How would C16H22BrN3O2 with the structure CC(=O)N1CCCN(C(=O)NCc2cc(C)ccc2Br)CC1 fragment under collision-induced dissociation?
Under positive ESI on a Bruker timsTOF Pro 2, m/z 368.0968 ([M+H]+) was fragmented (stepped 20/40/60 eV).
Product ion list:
Tall: m/z 127.087 [C6H11N2O+],143.119 [C7H15N2O+]
Medium: m/z 84.082 [C5H10N+],100.076 [C5H10NO+],101.108 [C5H13N2+],104.062 [C8H8+],182.981 [C8H8Br+],368.097 [C16H23BrN3O2+]
Short: m/z 126.092 [C7H12NO+],169.098 [C8H13N2O2+]
CCS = 167.3
